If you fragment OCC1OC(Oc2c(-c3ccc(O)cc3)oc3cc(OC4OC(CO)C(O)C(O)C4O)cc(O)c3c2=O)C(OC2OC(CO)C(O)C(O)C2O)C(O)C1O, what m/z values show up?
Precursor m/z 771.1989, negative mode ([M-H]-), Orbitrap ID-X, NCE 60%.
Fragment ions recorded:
151.0029(4)|227.0339(12)|229.0494(2)|255.0288(44)|256.0368(4)|257.0445(3)|283.0236(100)|284.0314(44)|285.0394(23)
